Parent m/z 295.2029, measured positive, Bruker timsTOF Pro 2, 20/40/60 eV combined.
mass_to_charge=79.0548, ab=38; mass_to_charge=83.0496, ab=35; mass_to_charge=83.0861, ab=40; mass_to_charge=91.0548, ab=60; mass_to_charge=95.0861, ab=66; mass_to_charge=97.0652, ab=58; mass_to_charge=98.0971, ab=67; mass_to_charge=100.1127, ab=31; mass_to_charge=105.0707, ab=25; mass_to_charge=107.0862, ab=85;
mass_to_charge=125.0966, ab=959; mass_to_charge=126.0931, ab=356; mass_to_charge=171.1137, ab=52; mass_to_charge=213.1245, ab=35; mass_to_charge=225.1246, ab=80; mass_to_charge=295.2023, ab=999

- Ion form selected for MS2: [M+H]+
- Which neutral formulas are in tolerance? C16H26N2O3 (+4.4 ppm), C10H27N6O2P (+7.9 ppm), C21H26O (-9.3 ppm); 14 CHNOPSFCl formulas within 10 ppm
- Which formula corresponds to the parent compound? C16H26N2O3
- Looking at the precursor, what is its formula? C16H27N2O3+
- Which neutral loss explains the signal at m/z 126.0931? C9H15NO2
- Functional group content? amide, pyrrolidine
- Annotated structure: CC1(C)C(NC(=O)C(=O)N2CCCC2CC)C2CCOC21
